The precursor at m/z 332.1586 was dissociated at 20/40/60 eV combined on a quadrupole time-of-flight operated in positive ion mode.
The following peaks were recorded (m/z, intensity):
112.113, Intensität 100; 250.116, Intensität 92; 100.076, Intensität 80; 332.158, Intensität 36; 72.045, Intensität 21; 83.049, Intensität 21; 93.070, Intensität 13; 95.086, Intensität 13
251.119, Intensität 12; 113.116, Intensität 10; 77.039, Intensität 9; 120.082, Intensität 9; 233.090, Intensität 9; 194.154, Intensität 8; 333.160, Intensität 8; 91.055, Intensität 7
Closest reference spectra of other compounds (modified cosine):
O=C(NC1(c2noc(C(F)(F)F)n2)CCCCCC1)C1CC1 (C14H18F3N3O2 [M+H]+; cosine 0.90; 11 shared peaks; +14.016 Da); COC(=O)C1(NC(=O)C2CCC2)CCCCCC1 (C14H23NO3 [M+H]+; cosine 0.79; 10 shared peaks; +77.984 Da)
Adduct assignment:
[M+H]+
Possible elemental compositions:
C11H26ClN3O6 (+0.9 ppm), C15H20F3N3O2 (+1.7 ppm), C15H26ClN3OS (+8.5 ppm); 43 CHNOPSFCl formulas within 10 ppm
Which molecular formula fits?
C15H20F3N3O2
What's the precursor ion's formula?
C15H21F3N3O2+
What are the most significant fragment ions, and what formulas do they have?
250.116 C10H15F3N3O+; 112.113 C7H14N+; 100.076 C5H10NO+
Functional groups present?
amide, trifluoromethyl
Molecular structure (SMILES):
O=C(NC1(c2noc(C(F)(F)F)n2)CCCCCC1)C1CCC1
